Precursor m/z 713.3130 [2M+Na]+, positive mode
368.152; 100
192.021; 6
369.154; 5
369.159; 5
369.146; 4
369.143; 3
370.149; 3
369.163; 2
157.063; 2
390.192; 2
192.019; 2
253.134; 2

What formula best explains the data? C17H23N5OS. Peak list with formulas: 368.152 C17H23N5NaOS+; 192.021 C6H7N3NaOS+. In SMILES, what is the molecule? CC(Sc1nncn1C)C(=O)Nc1ccccc1N1CCCCC1. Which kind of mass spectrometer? Bruker timsTOF Pro 2. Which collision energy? 40 eV. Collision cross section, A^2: 261.1.
